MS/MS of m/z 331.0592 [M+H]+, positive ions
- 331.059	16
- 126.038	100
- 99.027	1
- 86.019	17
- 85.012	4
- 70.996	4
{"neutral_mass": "330.0508", "candidate_formulas": "C13H15FN2O3S2 (+3.4 ppm), C12H17ClF2O4S (+4.6 ppm), C11H17F2O5PS (+5.1 ppm); 105 CHNOPSFCl formulas within 10 ppm", "formula": "C13H15FN2O3S2", "precursor_ion": "C13H16FN2O3S2+", "groups": "methoxy; sulfonamide; benzene ring; thiazole; aryl fluoride", "smiles": "COc1cc(S(=O)(=O)NCc2nc(C)c(C)s2)ccc1F", "instrument": "Bruker timsTOF Pro 2", "collision_energy": "20/40/60 eV combined", "ccs": "174.5"}
